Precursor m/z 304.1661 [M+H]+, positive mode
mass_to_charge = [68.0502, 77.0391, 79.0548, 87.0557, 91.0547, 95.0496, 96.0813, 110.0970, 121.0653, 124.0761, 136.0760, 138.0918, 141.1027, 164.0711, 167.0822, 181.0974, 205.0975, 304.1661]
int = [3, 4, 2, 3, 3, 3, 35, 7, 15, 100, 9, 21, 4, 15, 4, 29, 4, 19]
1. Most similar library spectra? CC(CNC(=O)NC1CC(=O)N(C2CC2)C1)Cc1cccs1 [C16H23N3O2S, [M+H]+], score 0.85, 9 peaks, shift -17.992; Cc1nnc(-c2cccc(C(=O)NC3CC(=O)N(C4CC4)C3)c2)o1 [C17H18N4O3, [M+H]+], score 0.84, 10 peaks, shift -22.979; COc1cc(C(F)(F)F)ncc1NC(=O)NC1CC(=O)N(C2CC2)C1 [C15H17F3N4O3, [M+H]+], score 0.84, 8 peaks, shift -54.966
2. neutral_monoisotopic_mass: 303.1583
3. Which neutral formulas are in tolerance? C8H23ClFN7O2 (+0.8 ppm), C16H21N3O3 (+1.8 ppm), C11H21F4N3O2 (+6.0 ppm), C16H21F4N (-7.2 ppm), C13H25N3O3S (-9.4 ppm); 20 CHNOPSFCl formulas within 10 ppm
4. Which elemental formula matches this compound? C16H21N3O3
5. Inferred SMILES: O=C(NC1CC(=O)N(C2CC2)C1)N1CCCc2occc2C1
6. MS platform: Bruker timsTOF Pro 2
7. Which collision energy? stepped 20/40/60 eV
8. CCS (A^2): 171.2
